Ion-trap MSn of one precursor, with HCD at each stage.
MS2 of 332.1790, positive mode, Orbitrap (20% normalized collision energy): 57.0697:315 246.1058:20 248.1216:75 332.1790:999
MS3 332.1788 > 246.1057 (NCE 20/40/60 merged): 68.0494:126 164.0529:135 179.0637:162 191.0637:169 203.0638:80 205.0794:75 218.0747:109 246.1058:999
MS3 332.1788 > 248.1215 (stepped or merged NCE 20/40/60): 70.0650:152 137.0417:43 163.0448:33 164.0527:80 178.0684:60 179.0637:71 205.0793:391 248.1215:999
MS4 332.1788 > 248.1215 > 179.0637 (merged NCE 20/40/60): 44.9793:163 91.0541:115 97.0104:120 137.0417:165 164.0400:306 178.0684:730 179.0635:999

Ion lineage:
C18H26N3OS+ -(C5H10O)-> C13H16N3S+
C18H26N3OS+ -(C5H8O)-> C13H18N3S+ -(C4H7N)-> C9H11N2S+
adduct: [M+H]+
formula: C18H25N3OS
smiles: Cc1ccc(C)c2sc(N3CCN(C(=O)C(C)(C)C)CC3)nc12
